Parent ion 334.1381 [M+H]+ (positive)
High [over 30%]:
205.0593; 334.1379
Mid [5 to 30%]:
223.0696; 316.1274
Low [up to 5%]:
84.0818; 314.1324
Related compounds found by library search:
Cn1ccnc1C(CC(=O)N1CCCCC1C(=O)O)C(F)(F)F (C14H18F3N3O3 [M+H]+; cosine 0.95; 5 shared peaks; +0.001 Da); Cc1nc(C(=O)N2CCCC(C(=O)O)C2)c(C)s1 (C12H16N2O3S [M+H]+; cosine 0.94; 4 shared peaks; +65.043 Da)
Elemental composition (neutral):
C14H18F3N3O3
Neutral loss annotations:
H2O (water) to 316.1274
Which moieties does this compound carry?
carboxylic acid; amide; imidazole; trifluoromethyl
Proposed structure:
CC(C(=O)O)N(C(=O)CC(c1nccn1C)C(F)(F)F)C1CC1
Instrument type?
Bruker timsTOF Pro 2
CE:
20 eV
CCS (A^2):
166.9
